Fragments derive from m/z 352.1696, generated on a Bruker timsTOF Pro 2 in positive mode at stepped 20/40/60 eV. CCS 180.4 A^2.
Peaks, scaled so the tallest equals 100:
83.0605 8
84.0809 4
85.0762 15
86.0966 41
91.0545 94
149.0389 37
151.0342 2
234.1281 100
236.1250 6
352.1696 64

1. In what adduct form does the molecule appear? [M+H]+
2. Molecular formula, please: C17H25N3O3S
3. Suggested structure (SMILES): O=C(Cc1ccccc1)N1CCN(S(=O)(=O)N2CCCCC2)CC1
